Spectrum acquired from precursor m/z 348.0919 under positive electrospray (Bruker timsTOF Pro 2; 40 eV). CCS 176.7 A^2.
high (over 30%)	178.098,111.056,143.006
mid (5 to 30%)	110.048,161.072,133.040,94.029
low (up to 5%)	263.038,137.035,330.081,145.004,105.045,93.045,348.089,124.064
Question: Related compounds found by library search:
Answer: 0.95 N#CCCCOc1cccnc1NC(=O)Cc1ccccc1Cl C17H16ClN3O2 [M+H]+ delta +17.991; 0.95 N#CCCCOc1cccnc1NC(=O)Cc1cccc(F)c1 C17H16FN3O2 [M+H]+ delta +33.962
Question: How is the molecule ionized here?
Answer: [M+H]+
Question: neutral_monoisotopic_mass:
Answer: 347.0837
Question: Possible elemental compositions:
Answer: C17H15ClFN3O2 (+2.7 ppm), C16H15FN3O3P (+3.2 ppm), C15H19F2NO2S2 (+6.0 ppm), C14H15F2NO7 (+8.5 ppm); 84 CHNOPSFCl formulas within 10 ppm
Question: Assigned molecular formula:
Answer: C17H15ClFN3O2
Question: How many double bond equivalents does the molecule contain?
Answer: 11
Question: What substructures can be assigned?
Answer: amide; nitrile; benzene ring; pyridine; aryl fluoride; aryl chloride
Question: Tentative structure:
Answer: c1(F)cccc(Cl)c1CC(=O)Nc1ncccc1OCCCC#N
